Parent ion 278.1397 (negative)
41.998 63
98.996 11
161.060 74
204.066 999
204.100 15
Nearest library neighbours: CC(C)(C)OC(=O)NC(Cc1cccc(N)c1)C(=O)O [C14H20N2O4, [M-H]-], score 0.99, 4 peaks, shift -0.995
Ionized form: [M-H]-
Formulas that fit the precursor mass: C15H21NO4 (-0.3 ppm), C8H18F5N5 (-4.5 ppm), C16H22FNS (+4.6 ppm); 8 CHNOPSFCl formulas within 5 ppm
Composition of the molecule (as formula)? C15H21NO4
Can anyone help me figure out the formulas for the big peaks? 204.066 C11H10NO3-, 161.060 C10H9O2-, 41.998 CNO-
What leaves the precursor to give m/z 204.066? C4H10O
Rings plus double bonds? 6
Best-matching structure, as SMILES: CC(c1ccccc1)C(NC(=O)OC(C)(C)C)C(=O)O
Which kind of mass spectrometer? Orbitrap ID-X
Collision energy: merged NCE 15/20/60
